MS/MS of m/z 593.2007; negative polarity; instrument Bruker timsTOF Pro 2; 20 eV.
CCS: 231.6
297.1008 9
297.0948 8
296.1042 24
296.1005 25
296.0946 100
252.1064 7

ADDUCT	[2M-H]-
NEUTRAL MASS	297.1035
FORMULA	C14H19NO4S
SMILES	S(=O)(=O)(CC(C)c1ccccc1)N1CC(C)(C(=O)O)C1
